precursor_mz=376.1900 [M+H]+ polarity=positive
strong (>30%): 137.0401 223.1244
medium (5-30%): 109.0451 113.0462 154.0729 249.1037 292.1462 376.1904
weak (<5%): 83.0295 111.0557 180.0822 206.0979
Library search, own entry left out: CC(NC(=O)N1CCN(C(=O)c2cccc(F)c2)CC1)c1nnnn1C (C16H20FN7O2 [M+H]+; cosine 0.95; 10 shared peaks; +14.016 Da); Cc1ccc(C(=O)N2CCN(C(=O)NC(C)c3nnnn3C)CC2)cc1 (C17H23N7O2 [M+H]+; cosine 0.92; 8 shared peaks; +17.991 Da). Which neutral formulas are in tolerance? C17H22FN7O2 (+2.2 ppm), C17H30FN3OS2 (+3.4 ppm), C19H28F3NOS (-4.4 ppm); 64 CHNOPSFCl formulas within 10 ppm. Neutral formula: C17H22FN7O2. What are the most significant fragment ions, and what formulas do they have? 249.1037 C13H14FN2O2+; 223.1244 C12H16FN2O+; 154.0729 C5H8N5O+; 137.0401 C8H6FO+; 109.0451 C7H6F+. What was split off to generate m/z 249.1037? C4H9N5. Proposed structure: Cc1ccc(C(=O)N2CCN(C(=O)NC(C)c3nnnn3C)CC2)cc1F. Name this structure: 4-(3-fluoro-4-methylbenzoyl)-N-[1-(1-methyl-1H-1,2,3,4-tetrazol-5-yl)ethyl]piperazine-1-carboxamide. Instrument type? Bruker timsTOF Pro 2. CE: stepped 20/40/60 eV. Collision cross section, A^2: 180.1.
